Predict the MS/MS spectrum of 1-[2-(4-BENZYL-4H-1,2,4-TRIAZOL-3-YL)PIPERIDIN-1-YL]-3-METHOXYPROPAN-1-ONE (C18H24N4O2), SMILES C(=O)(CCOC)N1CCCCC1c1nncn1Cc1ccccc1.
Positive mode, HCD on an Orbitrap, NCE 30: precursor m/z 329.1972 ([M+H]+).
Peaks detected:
84.081	57 <C5H10N+>
91.054	40 <C7H7+>
160.087	100 <C9H10N3+>
170.118	7 <C9H16NO2+>
243.161	20 <C14H19N4+>
297.171	3 <C17H21N4O+>
329.197	4 <C18H25N4O2+>
